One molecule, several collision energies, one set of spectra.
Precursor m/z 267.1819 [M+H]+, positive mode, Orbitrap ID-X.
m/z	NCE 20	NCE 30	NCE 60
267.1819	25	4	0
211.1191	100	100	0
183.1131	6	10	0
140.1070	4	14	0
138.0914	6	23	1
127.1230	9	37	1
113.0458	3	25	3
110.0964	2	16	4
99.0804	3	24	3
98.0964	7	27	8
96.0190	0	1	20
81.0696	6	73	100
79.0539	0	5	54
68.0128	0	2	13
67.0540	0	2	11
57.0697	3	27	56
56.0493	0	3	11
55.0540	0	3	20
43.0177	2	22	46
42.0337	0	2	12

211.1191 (C9H15N4O2+) rules the low-energy spectrum, and 81.0696 (C6H9+) rules the high-energy one.
Fragment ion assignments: 211.1191 C9H15N4O2+, 113.0458 C3H5N4O+, 110.0964 C7H12N+, 99.0804 C6H11O+, 98.0964 C6H12N+, 96.0190 C3H2N3O+, 81.0696 C6H9+, 79.0539 C6H7+. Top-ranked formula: C13H22N4O2. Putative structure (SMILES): CC(C)(C)n1cc(C(=O)NCC2CCCCO2)nn1.
